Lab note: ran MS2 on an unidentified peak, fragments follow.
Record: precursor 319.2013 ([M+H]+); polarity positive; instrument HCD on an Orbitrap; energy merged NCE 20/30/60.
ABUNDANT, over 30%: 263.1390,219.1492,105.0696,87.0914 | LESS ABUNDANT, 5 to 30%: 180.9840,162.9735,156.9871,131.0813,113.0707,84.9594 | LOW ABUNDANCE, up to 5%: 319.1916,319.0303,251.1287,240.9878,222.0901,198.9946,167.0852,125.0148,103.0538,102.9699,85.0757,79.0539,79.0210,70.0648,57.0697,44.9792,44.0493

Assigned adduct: [M+H]+. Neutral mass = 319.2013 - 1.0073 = 318.1940 Da.
Even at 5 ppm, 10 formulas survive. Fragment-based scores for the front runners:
C18H26N2O3 -1.0 ppm, 80%
C12H27N6O2P +2.2 ppm, 69%
C11H23FN8O2 +3.8 ppm, 68%
Looks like C18H26N2O3 is the answer: fragments fit, -1.0 ppm, RDBE 7.
Top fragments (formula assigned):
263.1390 C14H19N2O3+, loss of butene (C4H8)
219.1492 C13H19N2O+, loss of a Boc group, as isobutene + CO2 (C5H8O2)
131.0813 C5H11N2O2+, loss of C13H16O
113.0707 C5H9N2O+, loss of C13H18O2
105.0696 C8H9+, loss of C10H18N2O3
87.0914 C4H11N2+, loss of C14H16O3
Proposed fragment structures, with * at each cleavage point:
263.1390 *OC(=O)N1CCN(C(=O)C(C)c2ccccc2)CC1
219.1492 *N1CCN(C(=O)C(C)c2ccccc2)CC1
131.0813 *OC(=O)N1CCN(*)CC1
105.0696 *C(C)c1ccccc1
The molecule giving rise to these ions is c1cccc(C(C)C(=O)N2CCN(C(=O)OC(C)(C)C)CC2)c1 (C18H26N2O3).
